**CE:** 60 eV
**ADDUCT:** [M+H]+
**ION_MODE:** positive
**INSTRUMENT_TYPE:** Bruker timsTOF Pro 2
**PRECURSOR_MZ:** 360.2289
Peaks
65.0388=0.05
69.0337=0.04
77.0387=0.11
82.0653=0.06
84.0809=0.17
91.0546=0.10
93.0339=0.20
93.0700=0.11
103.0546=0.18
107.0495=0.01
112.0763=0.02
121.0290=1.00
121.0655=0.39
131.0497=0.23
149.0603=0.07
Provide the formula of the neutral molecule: C20H29N3O3. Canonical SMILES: CCOc1ccccc1C(=O)NCC1(NC(=O)C2CCN(C)C2)CCC1.
